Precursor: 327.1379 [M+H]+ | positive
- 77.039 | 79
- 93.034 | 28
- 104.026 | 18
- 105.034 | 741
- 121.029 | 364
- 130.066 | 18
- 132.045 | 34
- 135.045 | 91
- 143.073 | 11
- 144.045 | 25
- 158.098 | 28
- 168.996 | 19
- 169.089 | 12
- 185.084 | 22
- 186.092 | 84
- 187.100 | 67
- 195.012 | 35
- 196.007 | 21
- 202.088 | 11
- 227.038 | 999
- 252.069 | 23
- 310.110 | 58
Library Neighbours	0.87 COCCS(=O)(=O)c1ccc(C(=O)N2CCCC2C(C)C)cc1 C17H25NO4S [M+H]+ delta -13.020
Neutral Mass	326.1300
Formula	C15H22N2O4S
Rdbe	6
Smiles	COCCS(=O)(=O)c1ccc(C(=O)N2CCCC(N)C2)cc1
Name	1-[4-(2-methoxyethanesulfonyl)benzoyl]piperidin-3-amine
Instrument	Bruker timsTOF Pro 2
Collision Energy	40 eV
Ccs	184.9
